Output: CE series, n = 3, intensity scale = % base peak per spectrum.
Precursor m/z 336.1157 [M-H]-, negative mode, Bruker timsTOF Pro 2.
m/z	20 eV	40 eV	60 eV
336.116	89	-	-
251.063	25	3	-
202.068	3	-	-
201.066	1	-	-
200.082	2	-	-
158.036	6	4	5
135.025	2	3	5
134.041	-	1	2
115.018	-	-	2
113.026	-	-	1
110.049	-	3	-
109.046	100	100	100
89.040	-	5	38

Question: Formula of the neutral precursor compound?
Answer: C19H16FN3O2
Question: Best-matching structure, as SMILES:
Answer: O=C(Cc1cccc(F)c1)Nc1cccc(-c2noc(C3CC3)n2)c1
